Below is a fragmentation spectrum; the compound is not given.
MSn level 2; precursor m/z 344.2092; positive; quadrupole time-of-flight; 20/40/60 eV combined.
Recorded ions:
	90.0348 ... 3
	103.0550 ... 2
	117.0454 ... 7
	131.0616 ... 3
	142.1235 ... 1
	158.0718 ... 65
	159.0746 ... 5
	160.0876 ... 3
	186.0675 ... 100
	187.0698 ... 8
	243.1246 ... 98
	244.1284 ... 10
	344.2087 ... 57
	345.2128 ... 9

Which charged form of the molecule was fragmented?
[M+H]+
Composition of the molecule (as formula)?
C18H25N5O2
Translate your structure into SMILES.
Cc1nc(-c2cccc(C(=O)NCC(C)N3CCOCC3C)c2)n[nH]1
